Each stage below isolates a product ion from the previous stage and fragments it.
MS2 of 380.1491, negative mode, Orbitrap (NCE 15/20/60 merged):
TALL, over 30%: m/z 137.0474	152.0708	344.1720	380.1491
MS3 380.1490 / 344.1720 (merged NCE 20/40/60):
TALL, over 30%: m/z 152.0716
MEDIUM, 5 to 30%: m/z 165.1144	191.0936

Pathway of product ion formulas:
C17H23ClN5O3-, minus ClH gives C17H22N5O3-
Precursor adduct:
[M+Cl]-
Formula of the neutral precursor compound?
C17H23N5O3
What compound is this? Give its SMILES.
n1c(N(C)C)nc(C)c(NC(=O)Nc2cc(OC)cc(OC)c2)c1C
